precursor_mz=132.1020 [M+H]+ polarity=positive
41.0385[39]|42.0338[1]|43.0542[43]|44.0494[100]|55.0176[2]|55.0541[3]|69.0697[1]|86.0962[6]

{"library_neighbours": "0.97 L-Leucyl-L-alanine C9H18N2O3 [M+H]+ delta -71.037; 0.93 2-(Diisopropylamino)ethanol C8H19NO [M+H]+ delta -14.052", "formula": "C6H13NO2", "fragments": "44.0494 C2H6N+, 43.0542 C3H7+, 41.0385 C3H5+", "np_class": "Amino acids and Peptides / Small peptides", "smiles": "CC(C)CC(N)C(=O)O", "reported_from": "Caenorhabditis elegans, Homo sapiens and 17 more", "instrument": "Orbitrap ID-X", "collision_energy": "NCE 60"}
